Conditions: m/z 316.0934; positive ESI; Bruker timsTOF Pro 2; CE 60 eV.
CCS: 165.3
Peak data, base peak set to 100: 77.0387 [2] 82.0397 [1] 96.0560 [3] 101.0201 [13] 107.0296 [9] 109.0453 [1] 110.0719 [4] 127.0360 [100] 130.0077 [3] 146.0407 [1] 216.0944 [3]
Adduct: [M+H]+. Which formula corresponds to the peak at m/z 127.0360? C7H5F2+. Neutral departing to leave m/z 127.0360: C6H11N3O2S. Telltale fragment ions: 77.0387 = phenyl. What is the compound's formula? C13H15F2N3O2S. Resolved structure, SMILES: c1(F)cc(F)ccc1CS(=O)(=O)Nc1cc(C(C)C)n[nH]1.
